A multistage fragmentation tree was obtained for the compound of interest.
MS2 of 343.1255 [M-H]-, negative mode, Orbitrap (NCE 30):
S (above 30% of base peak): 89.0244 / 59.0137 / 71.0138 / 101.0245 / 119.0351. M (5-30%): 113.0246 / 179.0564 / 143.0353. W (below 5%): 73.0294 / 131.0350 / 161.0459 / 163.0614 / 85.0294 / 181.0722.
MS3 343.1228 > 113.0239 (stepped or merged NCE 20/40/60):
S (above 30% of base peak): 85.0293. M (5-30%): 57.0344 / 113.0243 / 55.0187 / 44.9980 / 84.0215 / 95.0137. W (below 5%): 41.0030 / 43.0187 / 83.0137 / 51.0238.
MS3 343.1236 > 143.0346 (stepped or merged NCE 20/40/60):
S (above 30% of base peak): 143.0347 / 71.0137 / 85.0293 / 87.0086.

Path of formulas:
C12H23O11- -(C7H18O8)-> C5H5O3-
C12H23O11- -(C6H16O7)-> C6H7O4-
Q: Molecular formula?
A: C12H24O11
Q: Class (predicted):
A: Fatty acyl glycosides
Q: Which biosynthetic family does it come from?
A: Carbohydrates / Saccharides / Disaccharides
Q: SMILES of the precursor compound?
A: OCC(O)C(O)C(OC1OC(CO)C(O)C(O)C1O)C(O)CO
Q: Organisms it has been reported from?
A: Helianthus annuus
